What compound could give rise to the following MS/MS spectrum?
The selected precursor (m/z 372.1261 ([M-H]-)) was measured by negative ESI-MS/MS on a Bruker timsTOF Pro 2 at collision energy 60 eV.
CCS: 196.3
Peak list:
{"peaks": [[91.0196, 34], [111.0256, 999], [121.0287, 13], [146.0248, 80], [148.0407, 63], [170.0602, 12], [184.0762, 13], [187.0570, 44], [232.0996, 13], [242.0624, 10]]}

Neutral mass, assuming [M-H]-: 372.1261 + 1.0073 = 373.1334 Da.
Formula: C20H20FNO5, +2.2 ppm, RDBE 11 (one of 95 candidates at 10 ppm).
Assign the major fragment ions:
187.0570 C12H8FO-, loss of C8H11NO4
148.0407 C8H6NO2-, loss of C12H13FO3
146.0248 C8H4NO2-, loss of C12H15FO3
111.0256 C6H4FO-, loss of C14H15NO4
Record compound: 2-{1-[4-(3-fluorophenoxy)phenyl]-N-(oxan-4-yl)formamido}acetic acid [C20H20FNO5] O=C(O)CN(C(=O)c1ccc(Oc2cccc(F)c2)cc1)C1CCOCC1
